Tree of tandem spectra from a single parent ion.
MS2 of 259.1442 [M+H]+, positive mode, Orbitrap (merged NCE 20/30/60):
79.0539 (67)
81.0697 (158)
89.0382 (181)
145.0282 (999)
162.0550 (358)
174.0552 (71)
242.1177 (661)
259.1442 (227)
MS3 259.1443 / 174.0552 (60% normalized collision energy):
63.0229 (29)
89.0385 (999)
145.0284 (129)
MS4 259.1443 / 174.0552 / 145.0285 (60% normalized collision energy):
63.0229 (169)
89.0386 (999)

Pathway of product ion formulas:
C15H19N2O2+, minus C5H11N gives C10H8NO2+, minus CH3N gives C9H5O2+
formula: C15H18N2O2
smiles: NCC1CCCC1NC(=O)c1cc2ccccc2o1
